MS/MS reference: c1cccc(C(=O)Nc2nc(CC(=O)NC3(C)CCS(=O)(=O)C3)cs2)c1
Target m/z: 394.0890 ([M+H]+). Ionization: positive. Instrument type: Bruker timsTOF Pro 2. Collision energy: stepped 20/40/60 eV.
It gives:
DOMINANT (> 30 %): [105.0343 394.0901]
INTERMEDIATE (5–30 %): [77.0390 140.0286 217.0435]
MINOR (≤ 5 %): [244.0540 245.0386]
